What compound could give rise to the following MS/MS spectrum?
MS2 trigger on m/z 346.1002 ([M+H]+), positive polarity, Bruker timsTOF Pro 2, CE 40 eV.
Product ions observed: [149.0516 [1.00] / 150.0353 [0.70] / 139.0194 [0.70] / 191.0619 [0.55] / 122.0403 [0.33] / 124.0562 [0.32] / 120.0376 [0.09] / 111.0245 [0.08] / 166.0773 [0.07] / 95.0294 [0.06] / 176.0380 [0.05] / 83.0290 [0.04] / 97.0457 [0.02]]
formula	C17H13F2N3O3
smiles	c1c(F)ccc(O)c1C(=O)NC(c1noc(C)n1)c1ccccc1F
name	5-fluoro-N-[(2-fluorophenyl)(5-methyl-1,2,4-oxadiazol-3-yl)methyl]-2-hydroxybenzamide
